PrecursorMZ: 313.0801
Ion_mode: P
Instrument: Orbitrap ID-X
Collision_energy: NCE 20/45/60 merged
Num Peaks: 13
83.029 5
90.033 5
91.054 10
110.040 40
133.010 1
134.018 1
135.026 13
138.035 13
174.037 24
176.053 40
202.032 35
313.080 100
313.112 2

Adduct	[M+H]+
Neutral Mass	312.0733
Formula	C17H13FN2OS
Fragments	202.032 C11H8NOS+, 176.053 C10H10NS+, 174.037 C10H8NS+, 138.035 C7H5FNO+, 110.040 C6H5FN+
Rdbe	12
Smiles	Cc1nc(-c2ccc(C(=O)Nc3ccccc3F)cc2)cs1
